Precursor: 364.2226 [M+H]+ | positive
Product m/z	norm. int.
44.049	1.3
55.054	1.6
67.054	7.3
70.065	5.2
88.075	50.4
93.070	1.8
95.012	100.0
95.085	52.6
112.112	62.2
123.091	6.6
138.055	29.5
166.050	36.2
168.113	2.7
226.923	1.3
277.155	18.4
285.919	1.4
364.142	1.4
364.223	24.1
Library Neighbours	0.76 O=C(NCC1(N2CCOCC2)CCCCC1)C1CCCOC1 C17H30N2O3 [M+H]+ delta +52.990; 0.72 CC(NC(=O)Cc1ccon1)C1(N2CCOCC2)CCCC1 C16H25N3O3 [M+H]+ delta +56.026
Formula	C19H29N3O4
Precursor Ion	C19H30N3O4+
Smiles	o1ccc(C(=O)NC(C)C(=O)NCC2(N3CCOCC3)CCCCC2)c1
Instrument	Orbitrap ID-X
Collision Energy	NCE 20/30/60 merged
